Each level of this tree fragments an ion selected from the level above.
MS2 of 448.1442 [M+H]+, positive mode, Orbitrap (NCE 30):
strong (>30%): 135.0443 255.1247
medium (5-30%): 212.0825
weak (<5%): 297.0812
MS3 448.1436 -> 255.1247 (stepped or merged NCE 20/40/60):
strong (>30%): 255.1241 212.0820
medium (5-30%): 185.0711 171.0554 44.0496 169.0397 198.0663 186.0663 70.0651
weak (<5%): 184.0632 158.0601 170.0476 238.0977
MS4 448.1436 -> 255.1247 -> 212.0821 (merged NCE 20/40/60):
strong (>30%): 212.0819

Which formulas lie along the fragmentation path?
C23H22N5O3S+ -(C9H7NO2S)-> C14H15N4O+ -(C2H5N)-> C12H10N3O+
1. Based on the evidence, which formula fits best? C23H21N5O3S
2. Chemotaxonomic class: Piperazines
3. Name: Amuvatinib
4. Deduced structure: c1c(CNC(=S)N2CCN(c3ncnc4c3oc3ccccc34)CC2)ccc2c1OCO2
